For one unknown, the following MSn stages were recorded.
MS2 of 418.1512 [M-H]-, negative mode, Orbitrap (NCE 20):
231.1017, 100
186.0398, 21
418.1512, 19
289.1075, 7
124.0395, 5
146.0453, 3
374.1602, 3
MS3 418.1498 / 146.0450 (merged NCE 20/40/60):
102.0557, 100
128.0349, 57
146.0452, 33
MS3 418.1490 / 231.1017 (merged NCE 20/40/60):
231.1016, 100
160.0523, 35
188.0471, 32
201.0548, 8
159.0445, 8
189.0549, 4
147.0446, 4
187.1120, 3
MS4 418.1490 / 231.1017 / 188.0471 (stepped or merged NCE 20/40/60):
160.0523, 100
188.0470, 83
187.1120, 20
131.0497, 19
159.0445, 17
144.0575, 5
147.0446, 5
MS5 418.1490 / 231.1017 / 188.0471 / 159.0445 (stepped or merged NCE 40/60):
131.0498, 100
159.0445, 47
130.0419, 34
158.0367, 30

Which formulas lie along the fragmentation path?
C21H24NO8-, minus C16H16O4 gives C5H8NO4-
C21H24NO8-, minus C7H9NO5 gives C14H15O3-, minus C3H7 gives C11H8O3-, minus CHO gives C10H7O2-
1. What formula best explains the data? C21H25NO8
2. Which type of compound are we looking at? Organic acids and derivatives > Carboxylic acids and derivatives > Amino acids, peptides, and analogues
3. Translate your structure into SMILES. CCCCc1cc(=O)oc2c(C)c(OCC(=O)NC(CCC(=O)O)C(=O)O)ccc12
4. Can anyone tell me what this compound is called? EiM07-16978
